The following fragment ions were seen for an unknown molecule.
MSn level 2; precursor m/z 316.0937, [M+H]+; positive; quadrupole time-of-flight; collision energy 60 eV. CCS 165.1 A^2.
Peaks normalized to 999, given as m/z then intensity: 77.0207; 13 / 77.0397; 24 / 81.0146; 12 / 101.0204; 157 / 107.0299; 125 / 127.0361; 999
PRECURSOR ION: C13H16F2N3O2S+
FORMULA: C13H15F2N3O2S
RDBE: 7
GROUPS: sulfonamide; benzene ring; imidazole; aryl fluoride
SMILES: CC(C)n1cnc(S(=O)(=O)NCc2cc(F)ccc2F)c1
